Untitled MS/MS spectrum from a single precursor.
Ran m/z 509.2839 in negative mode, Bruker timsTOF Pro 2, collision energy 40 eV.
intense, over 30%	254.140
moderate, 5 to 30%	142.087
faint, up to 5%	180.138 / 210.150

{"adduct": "[2M-H]-", "formula": "C13H21NO4", "smiles": "O=C(O)CC1CCN(C(=O)CC2CCCO2)CC1"}
